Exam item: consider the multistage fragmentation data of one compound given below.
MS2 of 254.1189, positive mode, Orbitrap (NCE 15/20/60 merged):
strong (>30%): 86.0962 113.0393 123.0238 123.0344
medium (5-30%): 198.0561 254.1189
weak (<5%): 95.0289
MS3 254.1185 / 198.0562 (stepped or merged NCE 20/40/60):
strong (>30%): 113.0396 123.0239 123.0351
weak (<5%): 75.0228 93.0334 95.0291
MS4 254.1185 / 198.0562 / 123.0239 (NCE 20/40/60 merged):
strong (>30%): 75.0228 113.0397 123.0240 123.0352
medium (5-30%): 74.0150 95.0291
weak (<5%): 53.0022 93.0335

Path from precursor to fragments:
C13H17FNO3+, minus C4H8 gives C9H9FNO3+, minus C2H5NO2 gives C7H4FO+
Adduct	[M+H]+
Formula	C13H16FNO3
Smiles	CCC(C)N(CC(=O)O)C(=O)c1ccc(F)cc1
